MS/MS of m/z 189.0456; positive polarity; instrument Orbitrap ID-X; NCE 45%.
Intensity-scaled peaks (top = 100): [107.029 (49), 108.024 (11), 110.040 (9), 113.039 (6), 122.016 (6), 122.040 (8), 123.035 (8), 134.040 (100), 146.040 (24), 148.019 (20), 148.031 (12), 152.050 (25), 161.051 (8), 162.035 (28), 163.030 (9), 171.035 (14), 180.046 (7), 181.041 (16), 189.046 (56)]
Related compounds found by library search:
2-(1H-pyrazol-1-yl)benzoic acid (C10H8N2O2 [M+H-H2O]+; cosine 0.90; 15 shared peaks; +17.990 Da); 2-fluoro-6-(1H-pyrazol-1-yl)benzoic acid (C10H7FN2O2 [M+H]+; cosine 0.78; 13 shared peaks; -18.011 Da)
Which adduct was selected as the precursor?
[M+H-H2O]+
Monoisotopic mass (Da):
206.0492
Possible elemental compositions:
C10H7FN2O2 (-1.3 ppm), C7H11ClF4 (+1.7 ppm), C11H11O2P (-3.8 ppm), C13H6N2O (+4.2 ppm); 6 CHNOPSFCl formulas within 5 ppm
MolecularFormula:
C10H7FN2O2
Composition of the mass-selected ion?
C10H6FN2O+
Equivalents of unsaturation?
8
So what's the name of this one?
5-FLUORO-2-(1H-PYRAZOL-1-YL)BENZOIC ACID
Structure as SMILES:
O=C(O)c1cc(F)ccc1-n1cccn1
